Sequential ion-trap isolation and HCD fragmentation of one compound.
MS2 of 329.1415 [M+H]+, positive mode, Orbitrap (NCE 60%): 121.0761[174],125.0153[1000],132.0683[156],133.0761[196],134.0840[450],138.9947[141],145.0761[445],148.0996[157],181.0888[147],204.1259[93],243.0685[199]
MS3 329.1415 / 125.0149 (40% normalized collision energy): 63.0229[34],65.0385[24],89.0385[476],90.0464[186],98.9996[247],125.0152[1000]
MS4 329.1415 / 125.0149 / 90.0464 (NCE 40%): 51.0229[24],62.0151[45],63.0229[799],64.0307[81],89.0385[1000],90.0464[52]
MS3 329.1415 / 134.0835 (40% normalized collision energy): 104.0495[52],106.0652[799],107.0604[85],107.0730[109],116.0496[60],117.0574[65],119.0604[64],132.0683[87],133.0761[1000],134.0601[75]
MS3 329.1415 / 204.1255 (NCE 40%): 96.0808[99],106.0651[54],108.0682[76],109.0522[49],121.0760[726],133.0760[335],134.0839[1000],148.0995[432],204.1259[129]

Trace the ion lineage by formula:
C19H22ClN2O+, minus C11H12ClO gives C8H10N2+
C19H22ClN2O+, minus C7H6Cl gives C12H16N2O+
Q: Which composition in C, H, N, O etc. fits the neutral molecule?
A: C19H21ClN2O
Q: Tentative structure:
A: CC1CCN(c2cc(N)cc(C(=O)c3ccc(Cl)cc3)c2)CC1
